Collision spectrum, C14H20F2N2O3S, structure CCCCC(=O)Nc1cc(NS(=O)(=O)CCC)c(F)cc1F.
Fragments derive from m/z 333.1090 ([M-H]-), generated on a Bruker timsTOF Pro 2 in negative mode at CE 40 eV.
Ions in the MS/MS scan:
strong (>30%): 122.0287 [C3H8NO2S-] 142.0105 143.0423 [C6H5F2N2-] 149.0157 [C7H2FN2O-] 179.0752 186.0797 [C11H10N2O-] 199.0818 206.0865 207.0930 226.0928 227.0995
medium (5-30%): 101.0136 134.0404 150.0362 [C8H5FNO-] 157.0400 177.0463 333.1103 [C14H19F2N2O3S-]
weak (<5%): 102.0220 187.0871 [C11H11N2O-] 207.0996
Ion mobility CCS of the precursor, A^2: 174.7
